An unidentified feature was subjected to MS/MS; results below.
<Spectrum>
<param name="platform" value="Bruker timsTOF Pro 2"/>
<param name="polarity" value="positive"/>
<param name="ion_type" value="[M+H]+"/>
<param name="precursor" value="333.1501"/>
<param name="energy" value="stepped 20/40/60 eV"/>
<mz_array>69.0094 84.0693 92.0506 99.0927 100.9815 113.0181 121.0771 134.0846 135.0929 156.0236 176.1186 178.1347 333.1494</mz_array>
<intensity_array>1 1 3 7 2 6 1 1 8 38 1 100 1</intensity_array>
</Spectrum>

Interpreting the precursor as [M+H]+ gives M = 333.1501 - 1.0073, i.e. 332.1428 Da.
Tolerance 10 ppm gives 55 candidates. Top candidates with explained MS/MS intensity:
C12H21FN6O2S -0.8 ppm, 100%
C15H20N6OS +2.7 ppm, 100%
C14H24N2O5S +6.7 ppm, 100%
Same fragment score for C15H20N6OS and C14H24N2O5S; reported formula C15H20N6OS (error +2.7 ppm, RDBE 9).
How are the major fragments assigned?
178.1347 C10H16N3+, loss of C5H5N3OS
156.0236 C5H6N3OS+, loss of C10H15N3
135.0929 C8H11N2+, loss of C7H10N4OS
113.0181 C4H5N2S+, loss of C11H16N4O
99.0927 C5H11N2+, loss of C10H10N4OS
92.0506 C6H6N+, loss of C9H15N5OS
Thus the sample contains N-(5-ethyl-1,3,4-thiadiazol-2-yl)-4-[(pyridin-2-yl)methyl]piperazine-1-carboxamide (C15H20N6OS), drawn as CCc1nnc(NC(=O)N2CCN(Cc3ccccn3)CC2)s1.
